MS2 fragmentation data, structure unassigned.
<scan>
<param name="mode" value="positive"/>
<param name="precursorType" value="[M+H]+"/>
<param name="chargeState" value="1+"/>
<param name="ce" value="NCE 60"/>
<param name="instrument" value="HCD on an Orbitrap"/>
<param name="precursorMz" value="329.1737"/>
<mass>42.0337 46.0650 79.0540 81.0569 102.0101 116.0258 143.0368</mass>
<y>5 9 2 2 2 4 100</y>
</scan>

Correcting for [M+H]+, the parent compound comes out at 329.1737 - 1.0073 = 328.1664 Da.
Formula: C15H25ClN4O2, -0.5 ppm, RDBE 5 (one of 19 candidates at 5 ppm).
Fragments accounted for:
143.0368 C6H8ClN2+, loss of C9H18N2O2
46.0650 C2H8N+, loss of C13H18ClN3O2
42.0337 C2H4N+, loss of C13H22ClN3O2
Bond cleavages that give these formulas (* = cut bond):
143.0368 *Cn1nc(C)c(Cl)c1C
The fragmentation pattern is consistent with C(CC(C)C)(NC(=O)Cn1nc(C)c(Cl)c1C)C(=O)N(C)C, formula C15H25ClN4O2.
